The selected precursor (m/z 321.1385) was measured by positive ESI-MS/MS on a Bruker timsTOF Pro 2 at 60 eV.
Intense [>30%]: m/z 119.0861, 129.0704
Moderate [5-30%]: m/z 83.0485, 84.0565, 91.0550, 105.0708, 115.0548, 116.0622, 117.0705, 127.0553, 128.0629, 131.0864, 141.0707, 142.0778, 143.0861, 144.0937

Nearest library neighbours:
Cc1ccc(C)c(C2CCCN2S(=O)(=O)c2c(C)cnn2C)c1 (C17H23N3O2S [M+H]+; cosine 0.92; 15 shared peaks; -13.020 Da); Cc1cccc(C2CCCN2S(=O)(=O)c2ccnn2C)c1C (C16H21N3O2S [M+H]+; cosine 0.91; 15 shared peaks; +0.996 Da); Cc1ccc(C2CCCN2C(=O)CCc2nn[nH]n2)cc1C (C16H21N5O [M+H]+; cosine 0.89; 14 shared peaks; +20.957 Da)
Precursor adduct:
[M+H]+
Give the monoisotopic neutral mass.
320.1307
Formulas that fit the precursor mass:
C7H22ClFN8OS (+0.7 ppm), C15H20N4O2S (+1.6 ppm), C20H17FN2O (-4.0 ppm), C17H18F2N2O2 (-7.5 ppm), C7H19ClF2N8O2 (+7.7 ppm); 47 CHNOPSFCl formulas within 10 ppm
What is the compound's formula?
C15H20N4O2S
Precursor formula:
C15H21N4O2S+
Determine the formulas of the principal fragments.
144.0937 C11H12+; 129.0704 C10H9+; 119.0861 C9H11+; 91.0550 C7H7+; 84.0565 C3H6N3+
Q: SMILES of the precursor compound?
c1cc(C2CCN(S(=O)(=O)c3nncn3C)C2)c(C)cc1C
